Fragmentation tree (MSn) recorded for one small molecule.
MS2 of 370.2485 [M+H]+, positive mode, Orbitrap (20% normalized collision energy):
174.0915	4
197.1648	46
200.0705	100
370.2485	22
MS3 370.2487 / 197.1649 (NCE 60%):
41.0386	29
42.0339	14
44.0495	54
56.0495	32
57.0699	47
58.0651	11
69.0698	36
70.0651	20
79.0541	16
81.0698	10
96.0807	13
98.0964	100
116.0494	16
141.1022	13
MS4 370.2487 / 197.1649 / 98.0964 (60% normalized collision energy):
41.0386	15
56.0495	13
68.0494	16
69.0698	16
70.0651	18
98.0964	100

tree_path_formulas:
C22H32N3O2+, minus C11H11NO gives C11H21N2O+, minus C5H9NO gives C6H12N+
formula: C22H31N3O2
class: Organoheterocyclic compounds > Indoles and derivatives > Indolecarboxylic acids and derivatives
smiles: CCCCN1CCC(CNC(=O)c2c3n(c4ccccc24)CCCO3)CC1
name: Piboserod
